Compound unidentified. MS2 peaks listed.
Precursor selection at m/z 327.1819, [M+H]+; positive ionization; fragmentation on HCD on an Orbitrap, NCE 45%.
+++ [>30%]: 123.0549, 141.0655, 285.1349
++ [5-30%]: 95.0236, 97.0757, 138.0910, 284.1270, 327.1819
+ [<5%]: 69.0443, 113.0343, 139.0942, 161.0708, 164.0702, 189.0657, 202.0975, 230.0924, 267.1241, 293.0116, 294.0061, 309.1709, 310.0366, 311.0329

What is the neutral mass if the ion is [M+H]+? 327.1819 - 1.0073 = 326.1746 Da.
Within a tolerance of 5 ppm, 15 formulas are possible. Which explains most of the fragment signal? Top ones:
C18H22N4O2 +1.1 ppm, 95%
C15H23FN4O3 -2.4 ppm, 67%
C16H27N2O3P -4.0 ppm, 66%
Selected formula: C18H22N4O2 (error +1.1 ppm, RDBE 10).
Product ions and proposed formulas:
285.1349 C15H17N4O2+, loss of propene (C3H6)
284.1270 C15H16N4O2+, loss of C3H7
267.1241 C15H15N4O+, loss of C3H8O
189.0657 C10H9N2O2+, loss of C8H14N2
123.0549 C6H7N2O+, loss of C12H16N2O
97.0757 C5H9N2+, loss of C13H14N2O2
95.0236 C4H3N2O+, loss of C14H20N2O
Output: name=1-ETHYL-N-(2-OXO-1-PROPYL-1,2,3,4-TETRAHYDROQUINOLIN-6-YL)-1H-PYRAZOLE-3-CARBOXAMIDE; formula=C18H22N4O2; smiles=CCCN1C(=O)CCc2cc(NC(=O)c3ccn(CC)n3)ccc21
